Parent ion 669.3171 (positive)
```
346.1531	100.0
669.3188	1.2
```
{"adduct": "[2M+Na]+", "formula": "C19H21N3O2", "fragments": "346.1531 C19H21N3NaO2+", "instrument": "Bruker timsTOF Pro 2", "collision_energy": "20 eV", "ccs": "261.4"}
